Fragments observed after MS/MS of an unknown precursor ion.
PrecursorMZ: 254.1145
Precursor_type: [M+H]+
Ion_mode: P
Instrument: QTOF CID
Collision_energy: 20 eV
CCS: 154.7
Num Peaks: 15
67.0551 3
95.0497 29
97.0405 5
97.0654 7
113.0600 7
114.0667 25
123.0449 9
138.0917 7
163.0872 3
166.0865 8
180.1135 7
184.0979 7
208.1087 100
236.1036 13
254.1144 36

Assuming [M+H]+, what neutral mass results? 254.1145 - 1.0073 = 253.1072 Da.
Candidate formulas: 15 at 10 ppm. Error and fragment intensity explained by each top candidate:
C9H20NO5P -2.7 ppm, 23%
C11H15N3O4 +3.8 ppm, 90%
C9H17F2N3OS +4.7 ppm, 35%
C9H12FN7O -6.0 ppm, 34%
C6H16ClN7O2 +7.2 ppm, 22%
m/z 208.1087 unexplained by C9H17F2N3OS; explained by C11H15N3O4 as C10H14N3O2+.
Of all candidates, C11H15N3O4 explains the product ions best (+3.8 ppm, RDBE 6).
Peak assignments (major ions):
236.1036 C11H14N3O3+, loss of water (H2O)
208.1087 C10H14N3O2+, loss of formic acid (or H2O + CO) (CH2O2)
180.1135 C9H14N3O+, loss of C2H2O3
166.0865 C9H12NO2+, loss of C2H4N2O2
123.0449 C7H7O2+, loss of C4H9N3O2
114.0667 C4H8N3O+, loss of C7H8O3
95.0497 C6H7O+, loss of C5H9N3O3
Fragment-to-structure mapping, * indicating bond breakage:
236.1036 *C(=O)C1(C(=O)NC(C)c2ncon2)CC1(C)C
208.1087 *C1(C(=O)NC(C)c2ncon2)CC1(C)C
166.0865 *C(=O)C1(C(=O)NC(*)C)CC1(C)C
123.0449 *C(=O)C1(C(*)=O)CC1(C)C
Identity: 2,2-dimethyl-1-{[1-(1,2,4-oxadiazol-3-yl)ethyl]carbamoyl}cyclopropane-1-carboxylic acid, C11H15N3O4, structure CC(NC(=O)C1(C(=O)O)CC1(C)C)c1ncon1.
